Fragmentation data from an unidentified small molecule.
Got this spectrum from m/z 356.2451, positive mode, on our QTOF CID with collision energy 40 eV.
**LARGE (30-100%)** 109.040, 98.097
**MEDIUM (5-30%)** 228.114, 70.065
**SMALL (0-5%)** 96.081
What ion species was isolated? [M+H]+. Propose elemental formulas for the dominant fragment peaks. 109.040 C5H5N2O+; 98.097 C6H12N+; 70.065 C4H8N+. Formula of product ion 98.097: C6H12N+. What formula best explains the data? C20H29N5O. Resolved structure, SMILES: CN1CCC(N(C)CC(NC(=O)c2cnn(C)c2)c2ccccc2)CC1.
